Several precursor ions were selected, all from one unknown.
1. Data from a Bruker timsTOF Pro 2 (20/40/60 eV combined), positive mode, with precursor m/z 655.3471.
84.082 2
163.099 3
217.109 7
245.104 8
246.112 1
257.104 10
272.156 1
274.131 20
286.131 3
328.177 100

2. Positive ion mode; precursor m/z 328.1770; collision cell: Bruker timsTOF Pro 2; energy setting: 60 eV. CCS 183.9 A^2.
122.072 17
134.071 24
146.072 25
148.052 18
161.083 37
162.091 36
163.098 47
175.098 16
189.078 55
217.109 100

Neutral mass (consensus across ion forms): 327.1699 from 655.3471 as [2M+H]+, 327.1697 from 328.1770 as [M+H]+
Q: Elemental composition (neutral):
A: C17H21N5O2
Q: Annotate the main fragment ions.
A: from the [M+H]+ precursor, 217.109 C11H13N4O+; 189.078 C9H9N4O+; 163.098 C8H11N4+; 161.083 C8H9N4+; 146.072 C8H8N3+
Q: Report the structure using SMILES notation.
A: Cc1nn(C)c2ncc(NC(=O)C3CC(=O)N(CC4CC4)C3)cc12
